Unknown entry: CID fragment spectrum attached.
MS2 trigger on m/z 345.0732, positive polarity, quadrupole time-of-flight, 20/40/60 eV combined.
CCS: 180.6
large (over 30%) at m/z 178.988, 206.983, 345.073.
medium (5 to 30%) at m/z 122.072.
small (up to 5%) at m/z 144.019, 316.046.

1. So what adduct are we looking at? [M+H]+
2. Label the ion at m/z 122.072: C6H8N3+
3. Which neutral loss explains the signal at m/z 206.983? C6H10N4
4. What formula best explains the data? C14H12ClF3N4O
5. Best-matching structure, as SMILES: O=C(NCc1nncn1C1CC1)c1cc(Cl)cc(C(F)(F)F)c1
